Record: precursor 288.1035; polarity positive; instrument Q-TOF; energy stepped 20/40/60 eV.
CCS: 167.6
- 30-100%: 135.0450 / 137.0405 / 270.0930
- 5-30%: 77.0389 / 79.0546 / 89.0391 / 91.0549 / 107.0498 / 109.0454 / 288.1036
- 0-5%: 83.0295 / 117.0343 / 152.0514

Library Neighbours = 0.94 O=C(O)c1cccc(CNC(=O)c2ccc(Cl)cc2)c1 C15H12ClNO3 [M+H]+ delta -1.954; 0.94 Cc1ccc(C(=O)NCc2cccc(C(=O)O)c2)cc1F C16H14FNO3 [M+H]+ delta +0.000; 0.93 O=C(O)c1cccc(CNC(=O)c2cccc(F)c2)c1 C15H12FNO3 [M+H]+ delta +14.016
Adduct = [M+H]+
Formula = C16H14FNO3
Precursor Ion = C16H15FNO3+
Fragments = 270.0930 C16H13FNO2+; 137.0405 C8H6FO+; 109.0454 C7H6F+; 79.0546 C6H7+; 77.0389 C6H5+
Neutral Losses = H2O (water) to 270.0930
Groups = carboxylic acid; amide; benzene ring; aryl fluoride
Smiles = C(=O)(NCc1cccc(C(=O)O)c1)c1cc(C)ccc1F
